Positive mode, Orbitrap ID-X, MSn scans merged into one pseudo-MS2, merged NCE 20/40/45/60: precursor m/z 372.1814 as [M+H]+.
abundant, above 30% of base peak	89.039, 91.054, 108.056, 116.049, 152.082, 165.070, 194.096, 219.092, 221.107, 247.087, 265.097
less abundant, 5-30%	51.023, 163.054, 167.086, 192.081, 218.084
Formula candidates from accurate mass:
C22H21N5O (-1.3 ppm), C17H21F4N5 (+2.2 ppm), C15H27F2NO7 (-3.9 ppm); 27 CHNOPSFCl formulas within 5 ppm
Molecular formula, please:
C22H21N5O
Molecular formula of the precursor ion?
C22H22N5O+
Top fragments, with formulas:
265.097 C14H11N5O+, 247.087 C16H11N2O+, 221.107 C15H13N2+
Contained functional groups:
amide; benzene ring; imidazole; pyrazole
Translate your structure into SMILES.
CCc1ncn(C)c1NC(=O)c1cc(-c2ccccc2)n(-c2ccccc2)n1
